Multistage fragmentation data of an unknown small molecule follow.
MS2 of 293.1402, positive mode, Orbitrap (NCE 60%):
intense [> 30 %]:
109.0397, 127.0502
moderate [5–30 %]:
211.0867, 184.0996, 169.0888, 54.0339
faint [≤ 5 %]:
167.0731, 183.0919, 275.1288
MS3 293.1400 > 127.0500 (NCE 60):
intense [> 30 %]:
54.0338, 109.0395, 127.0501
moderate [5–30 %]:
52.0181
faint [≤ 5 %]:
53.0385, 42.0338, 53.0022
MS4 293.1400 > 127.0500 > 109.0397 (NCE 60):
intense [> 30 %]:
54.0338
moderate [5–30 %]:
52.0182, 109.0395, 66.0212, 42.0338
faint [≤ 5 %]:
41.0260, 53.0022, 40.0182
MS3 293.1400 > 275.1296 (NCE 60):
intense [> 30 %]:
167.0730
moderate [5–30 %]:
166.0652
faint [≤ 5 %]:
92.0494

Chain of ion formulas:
C17H17N4O+ -(H2O)-> C17H15N4+
Which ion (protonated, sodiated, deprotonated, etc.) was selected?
[M+H]+
What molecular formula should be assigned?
C17H16N4O
Any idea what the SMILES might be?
Cn1ccc(C(=O)Nc2ccc(Cc3ccncc3)cc2)n1
